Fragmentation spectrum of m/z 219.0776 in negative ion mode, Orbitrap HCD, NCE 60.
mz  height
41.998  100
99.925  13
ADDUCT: [M-H]-
FORMULA: C11H12N2O3
PRECURSOR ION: C11H11N2O3-
FRAGMENTS: 41.998 CNO-
SMILES: O=C(O)C1CC(=O)N(Cc2cccnc2)C1
